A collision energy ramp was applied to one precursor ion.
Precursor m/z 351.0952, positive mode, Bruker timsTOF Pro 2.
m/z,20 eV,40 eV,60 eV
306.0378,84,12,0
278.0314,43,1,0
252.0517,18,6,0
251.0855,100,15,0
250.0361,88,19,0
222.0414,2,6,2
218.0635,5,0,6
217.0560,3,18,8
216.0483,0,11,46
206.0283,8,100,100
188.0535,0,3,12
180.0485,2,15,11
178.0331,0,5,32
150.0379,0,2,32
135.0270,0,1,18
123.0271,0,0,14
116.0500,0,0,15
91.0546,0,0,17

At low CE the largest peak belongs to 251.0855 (C12H15N2O2S+); by high CE, 206.0283 (C10H8NO2S+) is largest.
1. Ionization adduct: [M+H]+
2. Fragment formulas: 306.0378 C13H12N3O2S2+; 251.0855 C12H15N2O2S+; 206.0283 C10H8NO2S+; 188.0535 C11H10NS+; 180.0485 C9H10NOS+; 178.0331 C9H8NOS+; 150.0379 C8H8NS+; 135.0270 C8H7S+
3. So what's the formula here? C15H18N4O2S2
4. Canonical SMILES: CCNC(=O)c1c(NC(=O)c2snnc2C)sc2c1CCCC2
